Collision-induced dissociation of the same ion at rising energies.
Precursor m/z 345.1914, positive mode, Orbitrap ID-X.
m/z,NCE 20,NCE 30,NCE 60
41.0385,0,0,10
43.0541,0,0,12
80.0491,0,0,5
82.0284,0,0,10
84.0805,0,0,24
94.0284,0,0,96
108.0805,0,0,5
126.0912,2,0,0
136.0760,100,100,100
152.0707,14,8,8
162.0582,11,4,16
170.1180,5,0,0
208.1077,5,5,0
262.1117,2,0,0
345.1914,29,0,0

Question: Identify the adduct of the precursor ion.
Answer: [M+H]+
Question: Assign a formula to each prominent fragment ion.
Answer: 152.0707 C8H10NO2+; 136.0760 C8H10NO+; 94.0284 C5H4NO+; 43.0541 C3H7+; 41.0385 C3H5+
Question: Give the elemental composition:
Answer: C18H24N4O3
Question: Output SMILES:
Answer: CCCn1cccc1C(=O)N1CCC2CCC21c1nnc(COC)o1
